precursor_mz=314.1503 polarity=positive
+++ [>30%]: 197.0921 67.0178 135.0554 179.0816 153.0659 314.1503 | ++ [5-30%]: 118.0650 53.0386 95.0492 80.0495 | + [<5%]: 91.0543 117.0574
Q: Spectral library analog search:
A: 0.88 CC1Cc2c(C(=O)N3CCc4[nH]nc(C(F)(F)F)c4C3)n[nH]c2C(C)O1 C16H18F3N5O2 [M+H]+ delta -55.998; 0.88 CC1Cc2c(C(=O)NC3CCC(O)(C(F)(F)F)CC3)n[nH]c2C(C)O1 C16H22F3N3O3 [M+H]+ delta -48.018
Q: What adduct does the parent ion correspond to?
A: [M+H]+
Q: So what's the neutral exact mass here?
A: 313.1426
Q: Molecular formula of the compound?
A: C17H19N3O3
Q: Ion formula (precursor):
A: C17H20N3O3+
Q: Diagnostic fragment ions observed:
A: 91.0543 = benzyl/tropylium
Q: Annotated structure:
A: CC1Cc2c(C(=O)N3Cc4ccccc4CO3)n[nH]c2C(C)O1
Q: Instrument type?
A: Orbitrap ID-X, MSn scans merged into one pseudo-MS2
Q: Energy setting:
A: merged NCE 15/20/40/60
